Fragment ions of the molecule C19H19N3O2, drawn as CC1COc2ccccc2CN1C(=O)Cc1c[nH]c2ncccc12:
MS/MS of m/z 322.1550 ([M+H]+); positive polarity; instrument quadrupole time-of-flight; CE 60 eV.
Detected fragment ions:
| m/z | rel. int. |
|---|---|
| 77.039 | 3 |
| 104.050 | 12 |
| 131.061 | 100 |
| 133.075 | 4 |
| 159.056 | 6 |
